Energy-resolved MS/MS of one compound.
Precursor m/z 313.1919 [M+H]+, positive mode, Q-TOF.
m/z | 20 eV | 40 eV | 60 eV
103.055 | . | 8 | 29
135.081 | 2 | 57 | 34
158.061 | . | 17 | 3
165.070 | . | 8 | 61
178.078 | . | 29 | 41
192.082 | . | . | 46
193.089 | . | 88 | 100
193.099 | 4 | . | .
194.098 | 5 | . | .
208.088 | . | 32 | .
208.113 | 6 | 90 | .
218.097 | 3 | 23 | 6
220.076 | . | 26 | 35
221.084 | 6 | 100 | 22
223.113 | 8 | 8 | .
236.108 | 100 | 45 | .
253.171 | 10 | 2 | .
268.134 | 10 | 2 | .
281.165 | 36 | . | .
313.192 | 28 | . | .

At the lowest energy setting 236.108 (C16H14NO+) is the base peak; at the highest, 193.089 (C14H11N+) is.
Fragments	281.165 C18H21N2O+, 268.134 C17H18NO2+, 236.108 C16H14NO+, 221.084 C15H11NO+, 220.076 C15H10NO+, 218.097 C16H12N+, 208.113 C15H14N+, 208.088 C15H12O+
Formula	C19H24N2O2
Smiles	COC(C)(C(=O)Nc1cccc(CN(C)C)c1)c1ccccc1
